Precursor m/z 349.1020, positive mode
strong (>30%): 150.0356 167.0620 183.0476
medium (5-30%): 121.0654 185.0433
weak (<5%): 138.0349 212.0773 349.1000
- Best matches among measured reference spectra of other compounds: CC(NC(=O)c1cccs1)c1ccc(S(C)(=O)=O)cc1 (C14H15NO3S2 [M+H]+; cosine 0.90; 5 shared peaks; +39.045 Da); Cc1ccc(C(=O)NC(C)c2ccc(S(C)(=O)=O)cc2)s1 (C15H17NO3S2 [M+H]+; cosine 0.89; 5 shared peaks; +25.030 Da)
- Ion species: [M+H]+
- Formulas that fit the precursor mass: C17H17FN2O3S (+1.0 ppm), C14H16ClF3N4O (-5.0 ppm), C10H17F4N4O3P (-7.8 ppm), C11H26Cl2N4S2 (-8.2 ppm), C13H13FN8OS (+8.7 ppm); 108 CHNOPSFCl formulas within 10 ppm
- Predicted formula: C17H17FN2O3S
- Label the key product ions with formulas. 183.0476 C9H11O2S+; 167.0620 C8H8FN2O+; 150.0356 C8H5FNO+; 138.0349 C7H5FNO+
- Structure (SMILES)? CC(NCc1nc2ccc(F)cc2o1)c1ccc(S(C)(=O)=O)cc1
- Which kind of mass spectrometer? Bruker timsTOF Pro 2
- Which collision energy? 20 eV
- CCS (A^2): 170.9
